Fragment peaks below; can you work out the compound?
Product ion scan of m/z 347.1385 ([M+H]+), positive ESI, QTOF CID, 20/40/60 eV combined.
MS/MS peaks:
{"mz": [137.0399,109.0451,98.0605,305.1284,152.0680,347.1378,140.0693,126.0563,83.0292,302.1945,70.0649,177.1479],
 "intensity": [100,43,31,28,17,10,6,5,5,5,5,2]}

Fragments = 137.0399 C8H6FO+; 109.0451 C7H6F+; 98.0605 C5H8NO+
Formula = C16H18F4N2O2
Rdbe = 7
Groups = amide, benzene ring, piperidine, trifluoromethyl, aryl fluoride
Smiles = c1(C)ccc(F)cc1C(=O)NC1CCC(C(F)(F)F)N(C(C)=O)C1
